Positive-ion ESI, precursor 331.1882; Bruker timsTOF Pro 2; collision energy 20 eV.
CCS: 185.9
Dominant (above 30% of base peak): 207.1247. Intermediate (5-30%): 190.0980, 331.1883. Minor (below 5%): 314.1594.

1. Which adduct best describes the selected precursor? [M+H]+
2. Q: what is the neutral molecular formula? C16H22N6O2
3. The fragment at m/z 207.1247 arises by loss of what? C6H8N2O
4. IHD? 9
5. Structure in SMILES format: NC(=O)c1cc(C2CCCN(Cc3nnc(C4CCC4)o3)C2)n[nH]1
